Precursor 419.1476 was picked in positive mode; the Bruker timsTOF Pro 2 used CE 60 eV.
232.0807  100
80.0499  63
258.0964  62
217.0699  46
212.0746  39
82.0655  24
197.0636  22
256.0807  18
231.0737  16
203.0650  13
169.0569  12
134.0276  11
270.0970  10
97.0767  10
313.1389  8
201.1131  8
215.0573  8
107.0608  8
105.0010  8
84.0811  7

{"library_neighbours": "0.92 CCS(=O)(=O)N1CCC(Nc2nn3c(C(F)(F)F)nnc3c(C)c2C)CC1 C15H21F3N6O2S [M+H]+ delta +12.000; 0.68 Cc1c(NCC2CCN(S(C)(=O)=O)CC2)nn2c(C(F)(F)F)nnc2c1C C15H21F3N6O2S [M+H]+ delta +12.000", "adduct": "[M+H]+", "neutral_mass": "418.1399", "formula": "C16H21F3N6O2S", "smiles": "Cc1c(NC2CCN(S(=O)(=O)C3CC3)CC2)nn2c(C(F)(F)F)nnc2c1C"}
